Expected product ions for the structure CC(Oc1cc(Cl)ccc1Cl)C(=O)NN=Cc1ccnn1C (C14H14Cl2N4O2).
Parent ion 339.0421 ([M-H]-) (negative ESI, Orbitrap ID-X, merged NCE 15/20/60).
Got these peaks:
[[123.067, 0.03] C5H7N4-,[124.979, 0.10] C6H2ClO-,[159.971, 0.04],[160.955, 1.00],[177.077, 0.03] C8H9N4O-,[214.966, 0.03],[231.992, 0.18],[267.019, 0.10] C11H9Cl2N4-,[339.040, 0.06] C14H13Cl2N4O2-]
